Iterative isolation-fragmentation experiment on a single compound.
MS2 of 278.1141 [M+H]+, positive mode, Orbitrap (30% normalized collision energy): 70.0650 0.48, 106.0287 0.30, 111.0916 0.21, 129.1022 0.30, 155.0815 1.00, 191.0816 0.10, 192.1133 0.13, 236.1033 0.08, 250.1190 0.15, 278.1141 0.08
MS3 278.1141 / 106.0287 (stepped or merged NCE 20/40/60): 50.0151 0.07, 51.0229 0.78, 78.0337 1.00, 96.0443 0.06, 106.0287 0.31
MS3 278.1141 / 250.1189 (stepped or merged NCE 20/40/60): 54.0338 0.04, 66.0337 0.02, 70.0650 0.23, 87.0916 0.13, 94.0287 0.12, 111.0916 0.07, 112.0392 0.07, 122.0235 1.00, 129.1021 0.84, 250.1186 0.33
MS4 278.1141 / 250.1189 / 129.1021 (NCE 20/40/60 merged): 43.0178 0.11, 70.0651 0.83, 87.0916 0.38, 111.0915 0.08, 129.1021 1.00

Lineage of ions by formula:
C13H16N3O4+, minus C7H12N2O3 gives C6H4NO+
C13H16N3O4+, minus CO gives C12H16N3O3+, minus C6H3NO2 gives C6H13N2O+
Provide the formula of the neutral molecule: C13H15N3O4. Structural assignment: C1CC(NC(C)=O)CN1C(=O)c1ccc(C(=O)O)nc1.
